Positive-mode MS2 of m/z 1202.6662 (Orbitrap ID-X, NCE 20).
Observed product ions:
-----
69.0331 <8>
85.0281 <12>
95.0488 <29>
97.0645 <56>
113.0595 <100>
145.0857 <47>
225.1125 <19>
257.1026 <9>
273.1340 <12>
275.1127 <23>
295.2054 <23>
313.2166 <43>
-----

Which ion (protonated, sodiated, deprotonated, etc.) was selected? [M+NH4]+. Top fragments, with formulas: 313.2166 C21H29O2+, 113.0595 C6H9O2+, 97.0645 C6H9O+. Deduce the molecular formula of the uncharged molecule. C60H96O23. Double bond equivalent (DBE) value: 13. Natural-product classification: Terpenoids > Steroids. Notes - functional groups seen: ester; ketone; alcohol; methoxy; glycoside; steroid-type tetracycle. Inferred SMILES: CC=C(C)C(=O)OC1CC2C(CC=C3CC(OC4CC(OC)C(OC5CC(OC)C(OC6OC(C)C(OC7CC(OC)C(OC8OC(CO)C(O)C(O)C8O)C(C)O7)C(OC)C6O)C(C)O5)C(C)O4)CCC32C)C2(O)CCC(C(C)=O)C12C. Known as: Hoodigoside G.
